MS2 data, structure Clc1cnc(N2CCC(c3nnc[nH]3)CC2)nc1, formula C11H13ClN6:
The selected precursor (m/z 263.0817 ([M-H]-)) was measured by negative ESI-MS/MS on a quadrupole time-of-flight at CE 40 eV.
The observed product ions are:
92.026 17 C4H2N3-
100.991 5
107.049 11 C5H5N3-
122.072 32 C6H8N3-
128.002 100 C4H3ClN3-
134.072 7 C7H8N3-
263.082 2 C11H12ClN6-
